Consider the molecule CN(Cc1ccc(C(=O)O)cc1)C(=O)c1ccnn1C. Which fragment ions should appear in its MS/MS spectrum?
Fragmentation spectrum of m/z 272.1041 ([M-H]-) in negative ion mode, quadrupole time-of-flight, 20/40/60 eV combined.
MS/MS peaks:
(81.046 0.39) (138.067 1.00) (213.090 0.10) (228.114 0.69) (272.104 0.26)
Ion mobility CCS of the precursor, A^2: 174.1
